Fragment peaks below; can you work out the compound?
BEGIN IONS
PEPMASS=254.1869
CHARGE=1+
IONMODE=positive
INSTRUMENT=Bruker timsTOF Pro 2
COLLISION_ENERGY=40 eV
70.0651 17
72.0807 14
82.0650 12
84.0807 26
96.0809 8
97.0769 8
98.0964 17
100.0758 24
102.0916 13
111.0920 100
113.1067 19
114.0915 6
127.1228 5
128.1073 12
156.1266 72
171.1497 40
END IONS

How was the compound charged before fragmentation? [M+H]+. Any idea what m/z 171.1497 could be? C9H19N2O+. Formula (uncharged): C13H23N3O2. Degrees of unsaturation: 4. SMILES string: o1nc(CN2CCN(CC(C)O)C(C)C2)cc1C.
